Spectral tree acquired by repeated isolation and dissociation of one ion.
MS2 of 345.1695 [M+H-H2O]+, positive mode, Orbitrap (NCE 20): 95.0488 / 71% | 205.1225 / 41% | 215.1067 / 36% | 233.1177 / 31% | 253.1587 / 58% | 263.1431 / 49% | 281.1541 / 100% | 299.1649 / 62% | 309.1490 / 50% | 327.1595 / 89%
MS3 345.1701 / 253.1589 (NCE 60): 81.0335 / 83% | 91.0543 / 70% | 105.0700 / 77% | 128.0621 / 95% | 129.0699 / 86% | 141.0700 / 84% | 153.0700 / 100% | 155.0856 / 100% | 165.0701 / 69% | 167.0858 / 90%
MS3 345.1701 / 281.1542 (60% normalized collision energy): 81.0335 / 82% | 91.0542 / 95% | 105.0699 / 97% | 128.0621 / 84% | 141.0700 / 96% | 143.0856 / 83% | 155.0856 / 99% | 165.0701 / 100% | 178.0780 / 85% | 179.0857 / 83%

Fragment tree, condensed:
C20H25O5+, minus C2H4O4 gives C18H21O+
C20H25O5+, minus CH4O3 gives C19H21O2+
Top-ranked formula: C20H26O6. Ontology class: Lipids and lipid-like molecules > Prenol lipids > Terpene lactones. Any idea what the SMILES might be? CC1CC(O)C2(CO)C(CO)=CCCC2C12CC(c1ccoc1)OC2=O.
